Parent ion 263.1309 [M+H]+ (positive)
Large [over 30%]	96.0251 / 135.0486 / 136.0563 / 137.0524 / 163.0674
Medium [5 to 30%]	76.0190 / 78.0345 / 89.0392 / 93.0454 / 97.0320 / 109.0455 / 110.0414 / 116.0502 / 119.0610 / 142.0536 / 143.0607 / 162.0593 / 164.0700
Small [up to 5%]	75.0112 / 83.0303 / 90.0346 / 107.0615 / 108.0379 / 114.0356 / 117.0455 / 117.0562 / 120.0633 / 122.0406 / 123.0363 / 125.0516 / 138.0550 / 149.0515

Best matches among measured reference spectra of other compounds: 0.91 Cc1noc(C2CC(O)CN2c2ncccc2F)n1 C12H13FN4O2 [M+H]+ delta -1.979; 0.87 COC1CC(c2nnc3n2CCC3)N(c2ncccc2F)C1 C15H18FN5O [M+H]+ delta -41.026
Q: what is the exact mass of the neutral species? 262.1230
Give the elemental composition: C13H15FN4O
Groups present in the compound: methoxy; pyridine; pyrrolidine; imidazole; aryl fluoride
Structure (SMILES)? COC1CC(c2ncc[nH]2)N(c2ncccc2F)C1
Which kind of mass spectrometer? Bruker timsTOF Pro 2
Which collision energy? 60 eV
Collision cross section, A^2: 154.6
